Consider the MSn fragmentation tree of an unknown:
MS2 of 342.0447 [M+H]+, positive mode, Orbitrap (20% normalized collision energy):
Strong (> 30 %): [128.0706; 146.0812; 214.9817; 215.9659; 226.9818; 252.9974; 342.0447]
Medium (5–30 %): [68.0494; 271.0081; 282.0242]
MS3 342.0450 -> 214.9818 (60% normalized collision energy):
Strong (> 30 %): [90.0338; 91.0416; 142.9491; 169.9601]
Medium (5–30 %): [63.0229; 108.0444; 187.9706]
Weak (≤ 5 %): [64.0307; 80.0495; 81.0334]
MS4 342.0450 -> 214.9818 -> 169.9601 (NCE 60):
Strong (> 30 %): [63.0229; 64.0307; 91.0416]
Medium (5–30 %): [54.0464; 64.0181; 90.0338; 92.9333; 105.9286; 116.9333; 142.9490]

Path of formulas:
C13H17BrN3O3+ -(C6H9NO2)-> C7H8BrN2O+ -(CH3NO)-> C6H5BrN+
Formula: C13H16BrN3O3
Smiles: COCC(=O)NC1CN(C(=O)c2nc(C)ccc2Br)C1
